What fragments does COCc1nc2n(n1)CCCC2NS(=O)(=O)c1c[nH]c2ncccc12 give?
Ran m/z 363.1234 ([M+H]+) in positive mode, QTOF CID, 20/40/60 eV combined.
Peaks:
strong (>30%): 133.0404 150.0902 151.0977 166.0979 183.1243 331.0976 363.1239
medium (5-30%): 83.0483 117.0451 134.0715 136.0872 149.0825 181.0069 267.1321
weak (<5%): 82.0406 313.0872
